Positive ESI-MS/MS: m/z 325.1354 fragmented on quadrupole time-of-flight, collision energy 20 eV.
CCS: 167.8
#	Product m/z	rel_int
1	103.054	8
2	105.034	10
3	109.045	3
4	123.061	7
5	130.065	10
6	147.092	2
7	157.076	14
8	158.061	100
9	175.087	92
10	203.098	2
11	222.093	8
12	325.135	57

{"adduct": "[M+H]+", "neutral_mass": "324.1274", "formula": "C19H17FN2O2", "fragments": "157.076 C10H9N2+; 130.065 C9H8N+; 103.054 C8H7+", "smiles": "O=C(CCc1ccc(F)cc1)NCc1coc(-c2ccccc2)n1"}
